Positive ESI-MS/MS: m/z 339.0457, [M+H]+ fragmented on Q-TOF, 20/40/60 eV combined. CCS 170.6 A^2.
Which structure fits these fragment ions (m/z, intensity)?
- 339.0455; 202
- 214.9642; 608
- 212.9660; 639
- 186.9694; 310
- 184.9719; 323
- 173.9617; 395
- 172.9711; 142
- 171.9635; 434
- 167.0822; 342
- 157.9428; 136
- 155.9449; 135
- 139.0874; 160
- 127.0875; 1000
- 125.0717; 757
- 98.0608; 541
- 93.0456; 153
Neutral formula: C13H15BrN4O2
Annotated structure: Cc1nn(C)c(C)c1OCC(=O)Nc1ncccc1Br
Identified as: N-(3-bromopyridin-2-yl)-2-[(1,3,5-trimethyl-1H-pyrazol-4-yl)oxy]acetamide
